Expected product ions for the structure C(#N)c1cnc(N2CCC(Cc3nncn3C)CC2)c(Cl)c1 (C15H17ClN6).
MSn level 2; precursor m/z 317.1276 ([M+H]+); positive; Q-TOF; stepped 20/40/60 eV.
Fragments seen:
97.0641|11 [C4H7N3+]
98.0715|4 [C4H8N3+]
110.0720|19 [C5H8N3+]
136.0876|11 [C7H10N3+]
164.1191|39 [C9H14N3+]
166.0174|7 [C7H5ClN3+]
218.0488|4 [C11H9ClN3+]
317.1286|100 [C15H18ClN6+]
Ion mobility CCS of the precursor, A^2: 174.0
